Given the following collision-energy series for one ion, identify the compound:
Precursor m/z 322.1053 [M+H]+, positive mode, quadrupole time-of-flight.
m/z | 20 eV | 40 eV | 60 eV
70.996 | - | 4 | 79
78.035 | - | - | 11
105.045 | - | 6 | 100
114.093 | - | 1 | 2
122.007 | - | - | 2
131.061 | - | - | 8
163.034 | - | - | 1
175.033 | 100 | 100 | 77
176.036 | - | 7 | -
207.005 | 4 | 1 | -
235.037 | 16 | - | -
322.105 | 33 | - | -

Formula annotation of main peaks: 235.037 C11H11N2S2+; 175.033 C9H7N2S+; 78.035 C5H4N+; 70.996 C3H3S+
Candidate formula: C15H19N3OS2
Tentative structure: c1ccc(-c2nc(CSCCN3CCOCC3)cs2)nc1
